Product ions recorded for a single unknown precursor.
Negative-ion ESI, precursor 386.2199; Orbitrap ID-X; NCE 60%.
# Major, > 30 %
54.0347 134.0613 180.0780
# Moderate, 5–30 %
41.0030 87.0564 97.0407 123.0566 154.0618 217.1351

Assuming [M-H]-, what neutral mass results? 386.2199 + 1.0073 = 387.2272 Da.
Candidates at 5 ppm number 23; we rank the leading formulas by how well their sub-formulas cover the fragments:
C20H29N5O3 +0.4 ppm, 100%
C15H30ClN9O +2.6 ppm, 100%
C17H30FN5O4 -2.6 ppm, 100%
Coverage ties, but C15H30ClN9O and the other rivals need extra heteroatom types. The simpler C20H29N5O3 is right (+0.4 ppm; RDBE 9).
Formulas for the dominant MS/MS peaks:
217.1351 C13H17N2O-, loss of C7H11N3O2
180.0780 C8H10N3O2-, loss of C12H18N2O
134.0613 C8H8NO-, loss of C12H20N4O2
97.0407 C4H5N2O-, loss of C16H23N3O2
54.0347 C3H4N-, loss of C17H24N4O3
Product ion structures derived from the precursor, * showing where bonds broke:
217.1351 *CCN1CCN(c2ccccc2OC)CC1
180.0780 *CCNc1cc(=O)n(C)c(=O)n1C
54.0347 *CCCN*
The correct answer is urapidil, C20H29N5O3, SMILES COc1ccccc1N1CCN(CCCNc2cc(=O)n(C)c(=O)n2C)CC1.
Class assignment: Piperazines
